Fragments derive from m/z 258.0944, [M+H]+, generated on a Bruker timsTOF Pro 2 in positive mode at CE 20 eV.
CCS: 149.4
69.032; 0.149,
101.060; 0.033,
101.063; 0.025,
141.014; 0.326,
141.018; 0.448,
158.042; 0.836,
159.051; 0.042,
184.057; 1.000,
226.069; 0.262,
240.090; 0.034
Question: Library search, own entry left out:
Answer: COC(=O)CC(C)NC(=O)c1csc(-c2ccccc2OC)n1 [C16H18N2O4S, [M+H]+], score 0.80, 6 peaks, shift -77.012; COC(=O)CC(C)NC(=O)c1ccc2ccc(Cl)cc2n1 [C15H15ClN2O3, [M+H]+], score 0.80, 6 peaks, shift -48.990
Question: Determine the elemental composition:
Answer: C12H13F2NO3
Question: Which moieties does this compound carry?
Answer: ester; amide; methoxy; benzene ring; aryl fluoride
Question: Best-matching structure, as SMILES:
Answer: COC(=O)CC(C)NC(=O)c1c(F)cccc1F
